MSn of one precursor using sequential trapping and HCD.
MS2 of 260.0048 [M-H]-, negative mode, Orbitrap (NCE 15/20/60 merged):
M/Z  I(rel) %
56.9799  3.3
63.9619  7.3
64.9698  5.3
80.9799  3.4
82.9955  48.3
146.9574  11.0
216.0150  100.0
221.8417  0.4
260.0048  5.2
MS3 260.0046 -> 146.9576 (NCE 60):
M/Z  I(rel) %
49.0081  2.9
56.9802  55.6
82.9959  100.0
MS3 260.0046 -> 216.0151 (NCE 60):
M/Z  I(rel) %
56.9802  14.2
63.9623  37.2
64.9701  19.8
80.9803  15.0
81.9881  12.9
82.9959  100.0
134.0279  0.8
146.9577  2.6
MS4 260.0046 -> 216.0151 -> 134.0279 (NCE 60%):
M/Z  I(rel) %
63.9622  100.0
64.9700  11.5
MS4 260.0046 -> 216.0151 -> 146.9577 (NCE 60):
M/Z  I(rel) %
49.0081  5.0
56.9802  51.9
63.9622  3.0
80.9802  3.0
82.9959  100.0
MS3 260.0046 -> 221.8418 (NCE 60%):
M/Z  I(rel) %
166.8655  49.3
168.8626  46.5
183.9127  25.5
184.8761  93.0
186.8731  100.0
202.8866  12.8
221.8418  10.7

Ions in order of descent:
C9H10NO4S2- -(C5H7NO2)-> C4H3O2S2-
C9H10NO4S2- -(CO2)-> C8H10NO2S2- -(C4H2S)-> C4H8NO2S-
C9H10NO4S2- -(CO2)-> C8H10NO2S2- -(C4H7N)-> C4H3O2S2-
Which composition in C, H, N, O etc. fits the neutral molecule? C9H11NO4S2
Ontology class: Thiophenes / Thiophene carboxylic acids and derivatives
Write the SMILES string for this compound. O=C(O)c1cc(S(=O)(=O)N2CCCC2)cs1
